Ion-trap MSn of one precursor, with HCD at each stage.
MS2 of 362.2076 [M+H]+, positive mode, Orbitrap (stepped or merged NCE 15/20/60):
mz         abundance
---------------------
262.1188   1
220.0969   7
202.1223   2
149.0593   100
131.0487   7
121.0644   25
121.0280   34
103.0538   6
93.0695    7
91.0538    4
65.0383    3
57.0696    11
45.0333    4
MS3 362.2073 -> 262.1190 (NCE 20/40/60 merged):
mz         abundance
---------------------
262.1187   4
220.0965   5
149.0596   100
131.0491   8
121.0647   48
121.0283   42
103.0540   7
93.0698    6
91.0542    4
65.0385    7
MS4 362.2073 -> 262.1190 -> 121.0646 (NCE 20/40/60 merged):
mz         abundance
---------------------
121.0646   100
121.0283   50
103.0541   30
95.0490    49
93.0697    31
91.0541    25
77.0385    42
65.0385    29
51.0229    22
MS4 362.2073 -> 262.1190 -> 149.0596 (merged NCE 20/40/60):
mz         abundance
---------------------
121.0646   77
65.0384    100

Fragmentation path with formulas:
C19H28N3O4+ -(C6H12O)-> C13H16N3O3+ -(C5H7N3O2)-> C8H9O+
C19H28N3O4+ -(C6H12O)-> C13H16N3O3+ -(C4H7N3O)-> C9H9O2+
Which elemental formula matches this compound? C19H27N3O4
What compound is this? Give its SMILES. CCOc1ccccc1C(=O)N(C)Cc1nc(C(C)OCC(C)C)no1
